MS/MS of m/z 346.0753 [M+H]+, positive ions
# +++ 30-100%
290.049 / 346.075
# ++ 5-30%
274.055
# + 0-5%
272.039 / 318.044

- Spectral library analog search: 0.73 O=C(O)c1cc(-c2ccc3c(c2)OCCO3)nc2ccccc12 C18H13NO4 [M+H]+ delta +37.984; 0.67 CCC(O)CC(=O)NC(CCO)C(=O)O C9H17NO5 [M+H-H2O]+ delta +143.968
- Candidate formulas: C17H13ClFN3O2 (0.0 ppm), C10H15N7O3S2 (+0.7 ppm), C11H18Cl2F5NO (-1.6 ppm), C17H15NO5S (+2.7 ppm), C9H20ClN5O3S2 (-4.6 ppm); 44 CHNOPSFCl formulas within 5 ppm
- Proposed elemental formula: C17H13ClFN3O2
- What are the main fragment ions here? 290.049 C14H10ClFN3O+, 274.055 C14H10ClFN3+, 272.039 C14H8ClFN3+
- Structure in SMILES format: CCOC(=O)c1nc(Nc2ccc(F)c(Cl)c2)c2ccccc2n1
- MS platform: Orbitrap ID-X
- Which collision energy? NCE 20
